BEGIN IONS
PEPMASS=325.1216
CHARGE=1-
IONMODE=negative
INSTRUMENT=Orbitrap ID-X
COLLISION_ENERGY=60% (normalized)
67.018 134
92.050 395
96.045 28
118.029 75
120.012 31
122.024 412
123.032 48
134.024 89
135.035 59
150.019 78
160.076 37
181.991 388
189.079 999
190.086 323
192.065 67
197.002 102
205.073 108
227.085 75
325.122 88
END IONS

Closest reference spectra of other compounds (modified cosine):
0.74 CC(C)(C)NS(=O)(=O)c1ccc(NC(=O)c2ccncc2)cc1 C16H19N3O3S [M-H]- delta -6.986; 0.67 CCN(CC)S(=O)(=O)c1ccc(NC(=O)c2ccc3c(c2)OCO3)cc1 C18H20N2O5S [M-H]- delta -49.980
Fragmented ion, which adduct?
[M-H]-
Which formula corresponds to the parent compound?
C15H22N2O4S
Which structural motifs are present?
amide; sulfonamide; benzene ring
Which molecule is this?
N-[4-(tert-butylsulfamoyl)phenyl]oxolane-2-carboxamide
Top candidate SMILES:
CC(C)(C)NS(=O)(=O)c1ccc(NC(=O)C2CCCO2)cc1
